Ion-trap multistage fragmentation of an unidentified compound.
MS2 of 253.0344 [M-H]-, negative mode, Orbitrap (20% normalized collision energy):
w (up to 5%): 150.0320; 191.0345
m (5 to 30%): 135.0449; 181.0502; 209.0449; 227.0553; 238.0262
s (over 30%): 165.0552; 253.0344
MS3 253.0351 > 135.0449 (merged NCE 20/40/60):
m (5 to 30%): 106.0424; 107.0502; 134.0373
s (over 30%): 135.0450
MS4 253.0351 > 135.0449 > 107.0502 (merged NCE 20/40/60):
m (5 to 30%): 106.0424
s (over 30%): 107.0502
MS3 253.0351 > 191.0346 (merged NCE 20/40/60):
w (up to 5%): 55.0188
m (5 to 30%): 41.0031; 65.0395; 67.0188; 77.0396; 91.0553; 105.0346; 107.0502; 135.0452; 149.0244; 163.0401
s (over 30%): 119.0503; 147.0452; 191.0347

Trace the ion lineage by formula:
C11H9O7- -(C3H2O5)-> C8H7O2- -(CO)-> C7H7O-
C11H9O7- -(CH2O3)-> C10H7O4-
Q: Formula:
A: C11H10O7
Q: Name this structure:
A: (+/-)-strobide B
Q: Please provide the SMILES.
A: COc1c(C)c(O)c(C(=O)O)c2c1C(=O)OC2O
